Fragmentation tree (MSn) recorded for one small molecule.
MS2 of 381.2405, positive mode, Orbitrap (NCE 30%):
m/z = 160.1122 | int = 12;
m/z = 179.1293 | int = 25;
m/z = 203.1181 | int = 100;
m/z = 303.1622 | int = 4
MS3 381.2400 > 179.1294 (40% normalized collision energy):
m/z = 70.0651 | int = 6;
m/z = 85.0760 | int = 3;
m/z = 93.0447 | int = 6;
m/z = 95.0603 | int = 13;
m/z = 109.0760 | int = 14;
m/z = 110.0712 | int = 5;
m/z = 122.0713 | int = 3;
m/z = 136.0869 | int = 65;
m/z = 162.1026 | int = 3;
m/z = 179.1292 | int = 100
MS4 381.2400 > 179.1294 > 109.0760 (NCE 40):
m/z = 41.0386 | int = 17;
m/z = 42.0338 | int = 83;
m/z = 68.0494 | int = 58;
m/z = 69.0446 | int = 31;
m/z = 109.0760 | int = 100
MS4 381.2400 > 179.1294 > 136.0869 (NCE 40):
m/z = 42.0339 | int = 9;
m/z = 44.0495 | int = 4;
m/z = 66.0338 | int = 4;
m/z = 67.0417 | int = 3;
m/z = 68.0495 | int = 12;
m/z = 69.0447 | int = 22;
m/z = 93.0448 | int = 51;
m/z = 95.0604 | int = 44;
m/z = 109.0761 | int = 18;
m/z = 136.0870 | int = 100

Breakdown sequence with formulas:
C21H29N6O+ -(C12H14N2O)-> C9H15N4+ -(C3H6N2)-> C6H9N2+
C21H29N6O+ -(C12H14N2O)-> C9H15N4+ -(C2H5N)-> C7H10N3+
Which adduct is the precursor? [M+H]+. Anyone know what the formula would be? C21H28N6O. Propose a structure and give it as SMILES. Cc1nccc(N2CCN(C(=O)NC3CCCN(c4ccccc4)C3)CC2)n1.
